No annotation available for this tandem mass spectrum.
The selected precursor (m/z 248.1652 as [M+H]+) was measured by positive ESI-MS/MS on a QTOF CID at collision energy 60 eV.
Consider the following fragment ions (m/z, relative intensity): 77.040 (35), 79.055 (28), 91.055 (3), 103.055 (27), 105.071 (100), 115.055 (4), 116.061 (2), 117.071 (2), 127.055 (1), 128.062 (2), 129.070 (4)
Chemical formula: C15H21NO2. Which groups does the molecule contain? carboxylic acid; tertiary amine; benzene ring. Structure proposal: Cc1ccc(C2CCCC2N(C)CC(=O)O)cc1.
